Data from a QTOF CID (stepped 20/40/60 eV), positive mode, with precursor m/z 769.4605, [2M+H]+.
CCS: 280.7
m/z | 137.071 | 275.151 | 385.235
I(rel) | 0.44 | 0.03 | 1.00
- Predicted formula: C20H28N6O2
- SMILES: CCc1nn(C)cc1C(=O)N1CC(CNC(=O)C2CC2)C(c2cncn2C)C1
